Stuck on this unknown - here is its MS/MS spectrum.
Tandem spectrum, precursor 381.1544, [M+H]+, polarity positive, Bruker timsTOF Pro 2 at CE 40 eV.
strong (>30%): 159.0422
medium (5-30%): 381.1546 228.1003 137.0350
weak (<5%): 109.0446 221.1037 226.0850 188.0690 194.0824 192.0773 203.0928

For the [M+H]+ case the neutral comes to 381.1544 - 1.0073 = 380.1471 Da.
112 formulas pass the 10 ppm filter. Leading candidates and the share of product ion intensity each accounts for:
C15H20F4N4O3 -0.1 ppm, 99%
C13H17FN10O3 +0.6 ppm, 100%
C16H24F3N2O3P -1.4 ppm, 100%
C18H19F3N4O2 +2.9 ppm, 100%
The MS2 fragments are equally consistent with C18H19F3N4O2 and with C13H17FN10O3; C18H19F3N4O2 is the formula (+2.9 ppm, RDBE 10).
Explaining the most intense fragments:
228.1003 C12H13F3N+, loss of C6H7N3O2
159.0422 C8H6F3+, loss of C10H14N4O2
137.0350 C6H5N2O2+, loss of C12H15F3N2
109.0446 C7H6F+, loss of C11H14F2N4O2
Substructures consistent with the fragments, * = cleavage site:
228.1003 *C1CCN(Cc2ccc(C(F)(F)F)cc2)C1
159.0422 *Cc1ccc(C(F)(F)F)cc1
137.0350 *C(=O)c1ccc(=O)n(C)n1
Assigned: 1-methyl-6-oxo-N-(1-{[4-(trifluoromethyl)phenyl]methyl}pyrrolidin-3-yl)-1,6-dihydropyridazine-3-carboxamide / C18H19F3N4O2 / Cn1nc(C(=O)NC2CCN(Cc3ccc(C(F)(F)F)cc3)C2)ccc1=O
